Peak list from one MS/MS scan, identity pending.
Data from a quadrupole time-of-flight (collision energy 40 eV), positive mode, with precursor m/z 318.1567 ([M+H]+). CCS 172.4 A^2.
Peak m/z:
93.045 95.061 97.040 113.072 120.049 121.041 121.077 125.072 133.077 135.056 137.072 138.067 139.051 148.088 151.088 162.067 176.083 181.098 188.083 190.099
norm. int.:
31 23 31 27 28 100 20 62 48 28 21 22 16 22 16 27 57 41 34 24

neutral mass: 317.1488
precursor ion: C15H20N5O3+
fragments: 188.083 C10H10N3O+; 181.098 C9H13N2O2+; 176.083 C9H10N3O+; 133.077 C8H9N2+; 125.072 C6H9N2O+; 121.041 C6H5N2O+; 97.040 C4H5N2O+; 93.045 C5H5N2+
formula: C15H19N5O3
rdbe: 9
groups: amide, pyrazole
smiles: CCn1cc(OC2COCC2NC(=O)c2ccc(C)nn2)cn1
